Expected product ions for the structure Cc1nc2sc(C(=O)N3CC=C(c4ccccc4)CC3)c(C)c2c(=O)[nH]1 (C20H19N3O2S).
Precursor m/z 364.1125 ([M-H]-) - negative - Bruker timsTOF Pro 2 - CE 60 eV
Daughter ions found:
strong (>30%): [162.997 [C7H3N2OS-] / 177.013 [C8H5N2OS-] / 178.021 [C8H6N2OS-] / 179.029 [C8H7N2OS-] / 191.029 [C9H7N2OS-]]
medium (5-30%): [107.992 / 135.002 [C6H3N2S-] / 136.022 / 136.994 / 138.001 / 150.002 [C7H4NOS-] / 151.009 / 165.012 [C7H5N2OS-] / 204.023 [C9H6N3OS-] / 205.008 [C9H5N2O2S-] / 207.024 / 234.035]
weak (<5%): [65.999 / 135.986 / 149.018 [C7H5N2S-]]
Ion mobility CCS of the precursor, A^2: 196.8
